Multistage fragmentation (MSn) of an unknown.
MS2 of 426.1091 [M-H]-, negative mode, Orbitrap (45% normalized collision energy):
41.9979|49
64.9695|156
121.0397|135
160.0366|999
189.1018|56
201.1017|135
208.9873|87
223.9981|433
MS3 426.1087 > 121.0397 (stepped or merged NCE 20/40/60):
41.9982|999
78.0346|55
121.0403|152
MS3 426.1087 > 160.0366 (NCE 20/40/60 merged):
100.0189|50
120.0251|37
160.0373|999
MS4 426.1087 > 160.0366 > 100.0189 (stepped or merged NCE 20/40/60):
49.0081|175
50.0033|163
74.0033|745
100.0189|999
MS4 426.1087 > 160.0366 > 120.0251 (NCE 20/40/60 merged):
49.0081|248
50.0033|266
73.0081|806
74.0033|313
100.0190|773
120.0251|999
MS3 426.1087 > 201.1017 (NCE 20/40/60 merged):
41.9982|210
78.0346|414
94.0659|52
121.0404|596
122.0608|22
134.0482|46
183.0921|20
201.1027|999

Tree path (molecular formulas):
C19H19F3N3O3S- -(C13H14F3NO2S)-> C6H5N2O-
Question: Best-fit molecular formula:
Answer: C19H20F3N3O3S
Question: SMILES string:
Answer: O=C(c1ccncc1)N1CCC(CNS(=O)(=O)c2ccc(C(F)(F)F)cc2)CC1
